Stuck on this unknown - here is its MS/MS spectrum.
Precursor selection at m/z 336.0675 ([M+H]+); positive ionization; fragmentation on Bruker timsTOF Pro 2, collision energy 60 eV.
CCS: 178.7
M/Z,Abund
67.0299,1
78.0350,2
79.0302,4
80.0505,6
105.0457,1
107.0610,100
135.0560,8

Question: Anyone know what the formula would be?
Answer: C16H15Cl2N3O
Question: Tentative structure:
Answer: O=C(CCc1ncccn1)N1CCc2c(Cl)cc(Cl)cc2C1
Question: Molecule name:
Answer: 1-(5,7-dichloro-1,2,3,4-tetrahydroisoquinolin-2-yl)-3-(pyrimidin-2-yl)propan-1-one
